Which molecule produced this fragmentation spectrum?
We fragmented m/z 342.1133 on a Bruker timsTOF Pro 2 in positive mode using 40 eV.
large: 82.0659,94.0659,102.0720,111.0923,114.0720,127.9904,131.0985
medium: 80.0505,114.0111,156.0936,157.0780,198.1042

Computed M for [M+H]+: 342.1133 - 1.0073 = 341.1060
73 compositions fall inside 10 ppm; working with C14H17ClFN5O2 (+1.6 ppm; RDBE 8).
So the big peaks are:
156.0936 C7H11FN3+, loss of C7H7ClN2O2
131.0985 C6H12FN2+, loss of C8H6ClN3O2
114.0720 C6H9FN+, loss of C8H9ClN4O2
111.0923 C6H11N2+, loss of C8H7ClFN3O2
102.0720 C5H9FN+, loss of C9H9ClN4O2
82.0659 C5H8N+, loss of C9H10ClFN4O2
Fragment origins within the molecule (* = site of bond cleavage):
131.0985 *CN1CC(F)CC1CN*
114.0720 *CC1CC(F)CN1C*
Everything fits Cc1nc(CN2CC(F)CC2CNC(=O)c2cc(Cl)c[nH]2)no1, a C14H17ClFN5O2 molecule.
